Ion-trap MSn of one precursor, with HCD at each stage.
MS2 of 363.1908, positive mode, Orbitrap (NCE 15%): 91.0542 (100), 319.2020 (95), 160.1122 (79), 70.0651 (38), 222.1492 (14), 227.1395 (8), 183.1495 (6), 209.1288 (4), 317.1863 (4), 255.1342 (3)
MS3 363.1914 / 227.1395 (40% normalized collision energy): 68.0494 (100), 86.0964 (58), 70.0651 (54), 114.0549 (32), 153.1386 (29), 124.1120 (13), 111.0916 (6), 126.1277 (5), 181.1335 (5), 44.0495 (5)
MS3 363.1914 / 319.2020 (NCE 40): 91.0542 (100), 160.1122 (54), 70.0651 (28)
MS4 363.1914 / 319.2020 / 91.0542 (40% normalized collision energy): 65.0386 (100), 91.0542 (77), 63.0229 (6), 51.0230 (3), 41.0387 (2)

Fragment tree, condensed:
C19H27N2O5+, minus C8H8O2 gives C11H19N2O3+
C19H27N2O5+, minus CO2 gives C18H27N2O3+, minus C11H20N2O3 gives C7H7+
{"adduct": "[M+H]+", "formula": "C19H26N2O5", "name": "Prolylleucine", "smiles": "CC(C)CC(NC(=O)C1CCCN1C(=O)OCc1ccccc1)C(=O)O"}
